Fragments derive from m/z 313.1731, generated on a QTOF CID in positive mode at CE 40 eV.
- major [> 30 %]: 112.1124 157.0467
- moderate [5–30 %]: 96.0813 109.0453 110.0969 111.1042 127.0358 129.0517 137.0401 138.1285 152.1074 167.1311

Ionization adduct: [M+H]+. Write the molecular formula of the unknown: C16H22F2N2O2. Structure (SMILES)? CC(Oc1ccc(F)c(F)c1)C(=O)N1CCCC(C(C)N)C1.
